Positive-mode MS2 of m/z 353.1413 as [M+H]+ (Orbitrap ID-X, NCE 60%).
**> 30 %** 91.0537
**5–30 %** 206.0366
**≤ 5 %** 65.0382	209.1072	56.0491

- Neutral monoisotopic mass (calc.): 352.1342
- Which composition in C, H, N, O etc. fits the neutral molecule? C21H21ClN2O
- Annotation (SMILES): OC1(c2cc3ccccc3nc2Cl)CCN(Cc2ccccc2)CC1
